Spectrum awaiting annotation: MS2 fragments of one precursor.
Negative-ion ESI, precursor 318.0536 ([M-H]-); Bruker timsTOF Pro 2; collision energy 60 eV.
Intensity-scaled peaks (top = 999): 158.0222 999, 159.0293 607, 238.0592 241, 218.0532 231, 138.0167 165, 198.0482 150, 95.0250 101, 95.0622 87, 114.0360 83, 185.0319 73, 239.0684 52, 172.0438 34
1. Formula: C12H12F3N3O2S
2. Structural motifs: aniline nitrogen; sulfonamide; benzene ring; imidazole; trifluoromethyl
3. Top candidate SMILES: Cc1nc(S(=O)(=O)Nc2ccc(C(F)(F)F)cc2)cn1C
